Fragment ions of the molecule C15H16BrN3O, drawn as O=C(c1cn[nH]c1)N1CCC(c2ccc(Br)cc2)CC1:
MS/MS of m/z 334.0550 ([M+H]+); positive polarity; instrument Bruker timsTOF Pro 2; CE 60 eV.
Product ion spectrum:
89.038:3[C7H5+] 95.025:100[C4H3N2O+] 127.055:3 128.062:5[C10H8+] 129.070:22[C10H9+] 168.965:8[C7H6Br+]
